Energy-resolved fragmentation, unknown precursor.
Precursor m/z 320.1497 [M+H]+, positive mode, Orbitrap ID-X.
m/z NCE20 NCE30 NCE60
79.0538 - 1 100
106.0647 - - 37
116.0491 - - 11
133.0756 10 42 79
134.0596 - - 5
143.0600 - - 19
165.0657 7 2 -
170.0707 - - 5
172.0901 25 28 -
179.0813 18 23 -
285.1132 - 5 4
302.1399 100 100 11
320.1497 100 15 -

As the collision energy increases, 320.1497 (C18H18N5O+) gives way to 79.0538 (C6H7+) as the dominant ion.
Give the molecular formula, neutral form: C18H17N5O
SMILES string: O=C(Nc1cccc(-c2ccn[nH]2)c1)c1ncnc2c1CCCC2
